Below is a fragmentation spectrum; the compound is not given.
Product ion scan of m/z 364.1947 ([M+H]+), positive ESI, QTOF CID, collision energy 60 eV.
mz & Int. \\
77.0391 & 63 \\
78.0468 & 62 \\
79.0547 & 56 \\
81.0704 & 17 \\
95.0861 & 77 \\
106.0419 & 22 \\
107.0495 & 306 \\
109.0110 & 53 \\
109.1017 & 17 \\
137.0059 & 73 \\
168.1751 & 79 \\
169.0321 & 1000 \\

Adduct [M+H]+ -> M = 364.1947 - 1.0073 = 363.1874 Da
40 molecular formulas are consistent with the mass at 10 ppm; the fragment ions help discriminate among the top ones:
C17H30FNO4S -1.5 ppm, 96%
C20H29NO3S +1.7 ppm, 100%
C14H30N5O2PS +4.5 ppm, 100%
C13H26FN7O2S +5.9 ppm, 100%
Coverage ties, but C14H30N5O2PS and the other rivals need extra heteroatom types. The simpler C20H29NO3S is right (+1.7 ppm; RDBE 7).
My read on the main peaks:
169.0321 C8H9O2S+, loss of C12H21NO
168.1751 C11H22N+, loss of C9H8O3S
137.0059 C7H5OS+, loss of C13H25NO2
109.0110 C6H5S+, loss of C14H25NO3
107.0495 C7H7O+, loss of C13H23NO2S
95.0861 C7H11+, loss of C13H19NO3S
79.0547 C6H7+, loss of C14H23NO3S
78.0468 C6H6+, loss of C14H24NO3S
77.0391 C6H5+, loss of C14H25NO3S; phenyl
Pieces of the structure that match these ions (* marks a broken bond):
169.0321 *Cc1ccccc1S(C)(=O)=O
168.1751 *N1CCC(C)C2(CCCCC2)C1
95.0861 *CC1(*)CCCCC1
78.0468 *c1ccccc1*
Final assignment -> 2-(2-methanesulfonylphenyl)-1-{5-methyl-2-azaspiro[5.5]undecan-2-yl}ethan-1-one, C20H29NO3S, C12(CCCCC1)CN(C(=O)Cc1ccccc1S(C)(=O)=O)CCC2C
